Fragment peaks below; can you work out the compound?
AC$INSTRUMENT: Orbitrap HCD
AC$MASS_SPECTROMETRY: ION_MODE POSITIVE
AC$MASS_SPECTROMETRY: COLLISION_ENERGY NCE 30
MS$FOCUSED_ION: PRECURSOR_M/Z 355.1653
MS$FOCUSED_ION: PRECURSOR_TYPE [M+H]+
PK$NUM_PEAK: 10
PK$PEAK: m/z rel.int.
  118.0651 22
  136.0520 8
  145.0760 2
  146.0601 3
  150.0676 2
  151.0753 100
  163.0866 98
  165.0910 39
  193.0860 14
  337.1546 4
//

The [M+H]+ assignment implies a neutral mass of 355.1653 - 1.0073 = 354.1580 Da.
Accurate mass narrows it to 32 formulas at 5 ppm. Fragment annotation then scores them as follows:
C20H22N2O4 +0.2 ppm, 100%
C15H23ClN6O2 +2.6 ppm, 100%
C17H23FN2O5 -3.0 ppm, 98%
C14H23N6O3P +3.1 ppm, 98%
C13H19FN8O3 +4.5 ppm, 98%
Fragment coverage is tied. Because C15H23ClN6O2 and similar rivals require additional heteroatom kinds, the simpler C20H22N2O4 is chosen (+0.2 ppm; RDBE 11).
Identify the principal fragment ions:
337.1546 C20H21N2O3+, loss of water (H2O)
193.0860 C11H13O3+, loss of C9H10N2O
165.0910 C10H13O2+, loss of C10H10N2O2
163.0866 C9H11N2O+, loss of C11H12O3
151.0753 C9H11O2+, loss of C11H12N2O2
146.0601 C9H8NO+, loss of C11H15NO3
136.0520 C8H8O2+, loss of C12H15N2O2
118.0651 C8H8N+, loss of C12H15NO4
Correct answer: COc1cccc(CCC(=O)NC2Cc3ccccc3NC2=O)c1OC with formula C20H22N2O4
